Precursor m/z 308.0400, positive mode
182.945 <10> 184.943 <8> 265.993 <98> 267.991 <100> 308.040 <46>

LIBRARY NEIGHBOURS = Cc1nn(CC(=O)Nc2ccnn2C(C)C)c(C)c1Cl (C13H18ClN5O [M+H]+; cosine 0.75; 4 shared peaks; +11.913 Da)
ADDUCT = [M+H]+
FORMULA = C13H14BrN3O
SMILES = CC(C)n1cc(NC(=O)c2ccccc2Br)cn1
NAME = 2-bromo-N-[1-(propan-2-yl)-1H-pyrazol-4-yl]benzamide
INSTRUMENT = Bruker timsTOF Pro 2
COLLISION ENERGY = 20 eV
CCS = 164.6
